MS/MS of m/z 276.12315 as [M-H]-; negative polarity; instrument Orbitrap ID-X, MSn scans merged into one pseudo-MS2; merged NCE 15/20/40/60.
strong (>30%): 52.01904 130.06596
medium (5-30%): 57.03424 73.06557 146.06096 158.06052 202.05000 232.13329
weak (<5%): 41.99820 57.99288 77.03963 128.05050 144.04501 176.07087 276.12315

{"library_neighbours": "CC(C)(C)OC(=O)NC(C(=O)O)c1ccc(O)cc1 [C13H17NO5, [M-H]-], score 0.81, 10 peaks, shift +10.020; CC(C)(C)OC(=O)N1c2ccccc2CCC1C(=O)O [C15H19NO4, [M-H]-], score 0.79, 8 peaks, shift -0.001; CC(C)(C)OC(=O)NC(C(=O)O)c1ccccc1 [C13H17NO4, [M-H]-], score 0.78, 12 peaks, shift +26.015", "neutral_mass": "277.1314", "formula": "C15H19NO4", "fragments": "232.13329 C14H18NO2-, 202.05000 C11H8NO3-, 158.06052 C10H8NO-, 146.06096 C9H8NO-, 130.06596 C9H8N-, 73.06557 C4H9O-, 57.03424 C3H5O-, 52.01904 C3H2N-", "smiles": "CC(C)(C)OC(=O)NC1(C(=O)O)CCc2ccccc21"}
